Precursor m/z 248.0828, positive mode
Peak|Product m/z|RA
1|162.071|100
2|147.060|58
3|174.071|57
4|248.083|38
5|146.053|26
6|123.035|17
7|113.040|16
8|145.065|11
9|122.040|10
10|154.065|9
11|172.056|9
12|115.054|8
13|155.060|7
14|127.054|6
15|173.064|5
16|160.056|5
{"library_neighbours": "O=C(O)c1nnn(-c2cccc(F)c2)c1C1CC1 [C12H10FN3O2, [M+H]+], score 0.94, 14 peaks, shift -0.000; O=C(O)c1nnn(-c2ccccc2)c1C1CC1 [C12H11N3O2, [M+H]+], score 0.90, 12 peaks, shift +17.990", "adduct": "[M+H]+", "formula": "C12H10FN3O2", "rdbe": "9", "smiles": "O=C(O)c1nnn(-c2ccc(F)cc2)c1C1CC1", "instrument": "Orbitrap ID-X", "collision_energy": "merged NCE 20/30/60"}
